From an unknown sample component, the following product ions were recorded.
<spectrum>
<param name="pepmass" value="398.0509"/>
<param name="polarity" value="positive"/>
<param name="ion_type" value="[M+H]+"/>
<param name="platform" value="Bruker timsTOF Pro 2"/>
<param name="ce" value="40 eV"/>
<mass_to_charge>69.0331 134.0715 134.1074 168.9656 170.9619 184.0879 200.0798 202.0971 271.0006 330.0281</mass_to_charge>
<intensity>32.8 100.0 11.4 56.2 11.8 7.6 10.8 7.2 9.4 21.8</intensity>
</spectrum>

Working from [M+H]+: M = 398.0509 - 1.0073 = 397.0436 Da.
Allowing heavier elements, C19H16BrN3O2 fits at +2.6 ppm (RDBE 13).
Sub-formulas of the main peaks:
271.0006 C14H10BrN+, loss of C5H7N2O2
202.0971 C11H12N3O+, loss of C8H5BrO
200.0798 C11H10N3O+, loss of C8H7BrO
184.0879 C11H10N3+, loss of C8H7BrO2
168.9656 C7H6Br+, loss of C12H11N3O2
134.0715 C7H8N3+, loss of C12H9BrO2
Structural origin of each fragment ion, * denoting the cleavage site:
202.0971 *Nc1cccc(-c2noc(C3CC3)n2)c1
200.0798 *Nc1cccc(-c2noc(C3CC3)n2)c1
168.9656 *Cc1ccc(Br)cc1
Confirmed: O=C(Cc1ccc(Br)cc1)Nc1cccc(-c2noc(C3CC3)n2)c1 (C19H16BrN3O2).
